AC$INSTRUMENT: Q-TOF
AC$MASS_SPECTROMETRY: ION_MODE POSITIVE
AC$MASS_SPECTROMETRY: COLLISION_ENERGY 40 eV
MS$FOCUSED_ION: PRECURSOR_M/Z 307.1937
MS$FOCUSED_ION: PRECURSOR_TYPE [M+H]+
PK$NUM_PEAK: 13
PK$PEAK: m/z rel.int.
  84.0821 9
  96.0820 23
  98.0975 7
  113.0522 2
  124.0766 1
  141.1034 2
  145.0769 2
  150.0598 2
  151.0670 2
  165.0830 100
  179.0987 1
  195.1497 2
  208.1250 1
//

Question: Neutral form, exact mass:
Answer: 306.1856
Question: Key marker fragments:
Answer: 84.0821 = tetrahydropyridinium (piperidine type)
Question: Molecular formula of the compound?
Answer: C16H23FN4O
Question: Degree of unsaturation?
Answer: 7
Question: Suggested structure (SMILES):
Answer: O=C(CN1CCC(Nc2ncccc2F)CC1)N1CCCC1
